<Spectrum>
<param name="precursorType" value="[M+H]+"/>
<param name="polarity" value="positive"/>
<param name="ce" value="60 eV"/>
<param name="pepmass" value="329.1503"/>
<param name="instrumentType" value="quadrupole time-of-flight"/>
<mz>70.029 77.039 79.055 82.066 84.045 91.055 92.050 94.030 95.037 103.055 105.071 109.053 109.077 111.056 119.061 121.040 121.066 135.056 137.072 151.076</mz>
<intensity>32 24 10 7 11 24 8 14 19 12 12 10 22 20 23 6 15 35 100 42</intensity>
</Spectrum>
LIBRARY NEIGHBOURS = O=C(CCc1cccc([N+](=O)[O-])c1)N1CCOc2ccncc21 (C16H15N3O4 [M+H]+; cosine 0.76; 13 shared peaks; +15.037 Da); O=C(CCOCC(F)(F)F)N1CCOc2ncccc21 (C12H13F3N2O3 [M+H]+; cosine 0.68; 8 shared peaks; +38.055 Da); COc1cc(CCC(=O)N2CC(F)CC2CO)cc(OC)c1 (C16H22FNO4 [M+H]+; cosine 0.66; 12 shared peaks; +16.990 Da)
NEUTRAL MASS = 328.1423
CANDIDATE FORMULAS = C9H22FN6O4P (+1.8 ppm), C18H20N2O4 (+2.2 ppm), C10H24N4O6S (+4.2 ppm), C13H29ClN2OS2 (+6.2 ppm), C13H18F2N6O2 (-8.9 ppm); 50 CHNOPSFCl formulas within 10 ppm
FORMULA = C18H20N2O4
DIAGNOSTIC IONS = 91.055 = benzyl/tropylium; 77.039 = phenyl
SMILES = c1c(OC)cc(CCC(=O)N2CCOc3ccncc32)cc1OC
